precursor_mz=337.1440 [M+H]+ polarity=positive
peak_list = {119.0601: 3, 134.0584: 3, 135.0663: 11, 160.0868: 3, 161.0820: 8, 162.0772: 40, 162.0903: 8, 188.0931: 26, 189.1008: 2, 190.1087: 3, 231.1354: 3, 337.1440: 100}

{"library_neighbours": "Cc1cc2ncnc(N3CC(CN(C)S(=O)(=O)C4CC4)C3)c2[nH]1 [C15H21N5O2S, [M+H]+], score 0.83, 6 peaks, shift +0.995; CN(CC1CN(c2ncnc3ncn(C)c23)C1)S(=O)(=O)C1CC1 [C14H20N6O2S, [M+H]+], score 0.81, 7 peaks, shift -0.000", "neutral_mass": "336.1368", "formula": "C14H20N6O2S", "fragments": "231.1354 C11H15N6+, 188.0931 C9H10N5+, 162.0772 C7H8N5+, 161.0820 C8H9N4+, 135.0663 C6H7N4+", "smiles": "Cc1nnc2ccc(N3CC(CN(C)S(=O)(=O)C4CC4)C3)nn12", "instrument": "Orbitrap ID-X", "collision_energy": "merged NCE 20/45/60"}
